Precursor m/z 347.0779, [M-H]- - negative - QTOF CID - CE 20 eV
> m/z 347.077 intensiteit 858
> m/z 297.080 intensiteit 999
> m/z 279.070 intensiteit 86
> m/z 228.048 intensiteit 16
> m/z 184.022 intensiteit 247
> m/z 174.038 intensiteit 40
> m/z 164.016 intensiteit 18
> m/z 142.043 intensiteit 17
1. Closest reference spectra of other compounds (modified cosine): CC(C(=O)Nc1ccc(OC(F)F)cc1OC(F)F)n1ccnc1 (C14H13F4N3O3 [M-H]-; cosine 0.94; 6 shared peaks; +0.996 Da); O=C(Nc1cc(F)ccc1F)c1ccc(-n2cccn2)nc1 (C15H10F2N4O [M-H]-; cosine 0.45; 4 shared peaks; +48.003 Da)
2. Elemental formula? C13H12F4N4O3
3. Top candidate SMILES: CC(C(=O)Nc1ccc(OC(F)F)cc1OC(F)F)n1cncn1
4. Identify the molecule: N-[2,4-bis(difluoromethoxy)phenyl]-2-(1H-1,2,4-triazol-1-yl)propanamide
